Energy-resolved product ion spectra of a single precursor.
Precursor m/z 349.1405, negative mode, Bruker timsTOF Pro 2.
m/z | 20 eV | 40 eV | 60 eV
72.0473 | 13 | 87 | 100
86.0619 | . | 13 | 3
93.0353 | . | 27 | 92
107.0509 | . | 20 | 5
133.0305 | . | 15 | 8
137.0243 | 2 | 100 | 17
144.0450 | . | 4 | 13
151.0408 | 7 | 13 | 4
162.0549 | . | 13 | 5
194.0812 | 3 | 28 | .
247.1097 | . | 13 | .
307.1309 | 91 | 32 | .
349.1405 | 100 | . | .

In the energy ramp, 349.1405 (C17H21N2O6-) starts as the base peak and 72.0473 (C3H6NO-) ends as it.
Precursor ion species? [M-H]-. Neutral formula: C17H22N2O6. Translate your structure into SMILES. C1CN(C(=O)c2ccccc2OC)CC(CN(CC(=O)O)C(C)=O)O1.
